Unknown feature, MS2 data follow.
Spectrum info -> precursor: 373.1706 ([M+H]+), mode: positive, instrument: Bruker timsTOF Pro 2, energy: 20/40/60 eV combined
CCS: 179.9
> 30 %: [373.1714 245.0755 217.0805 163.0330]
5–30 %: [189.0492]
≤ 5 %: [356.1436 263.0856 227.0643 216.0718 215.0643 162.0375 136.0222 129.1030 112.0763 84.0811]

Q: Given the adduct [M+H]+, what is the neutral mass? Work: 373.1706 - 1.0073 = 372.1633 Da.
Taking C19H24N4O2S from the 82 candidates at 10 ppm (+3.6 ppm error, RDBE 10).
MS2 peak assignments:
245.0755 C13H13N2OS+, loss of C6H12N2O
217.0805 C12H13N2S+, loss of C7H12N2O2
189.0492 C10H9N2S+, loss of C9H16N2O2
163.0330 C8H7N2S+, loss of C11H18N2O2
136.0222 C7H6NS+, loss of C12H19N3O2
Fragment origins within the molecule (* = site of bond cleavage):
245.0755 *C(=O)C1CCN(c2nc3ccccc3s2)CC1
217.0805 *C1CCN(c2nc3ccccc3s2)CC1
136.0222 *c1nc2ccccc2s1
Identification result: 1-[1-(1,3-benzothiazol-2-yl)piperidine-4-carbonyl]piperidine-3-carboxamide (C19H24N4O2S) with SMILES NC(=O)C1CCCN(C(=O)C2CCN(c3nc4ccccc4s3)CC2)C1.
